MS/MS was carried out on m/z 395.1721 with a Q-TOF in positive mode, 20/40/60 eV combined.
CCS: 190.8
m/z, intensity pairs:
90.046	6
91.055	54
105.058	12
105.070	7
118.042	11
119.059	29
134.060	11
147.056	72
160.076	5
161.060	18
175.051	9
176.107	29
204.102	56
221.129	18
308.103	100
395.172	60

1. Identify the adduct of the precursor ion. [M+H]+
2. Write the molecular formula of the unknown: C21H22N4O4
3. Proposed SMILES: O=C(Cn1c(=O)[nH]c2ccccc21)NCc1ccc(C(=O)N2CCOCC2)cc1
4. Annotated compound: N-{[4-(morpholine-4-carbonyl)phenyl]methyl}-2-(2-oxo-2,3-dihydro-1H-1,3-benzodiazol-1-yl)acetamide
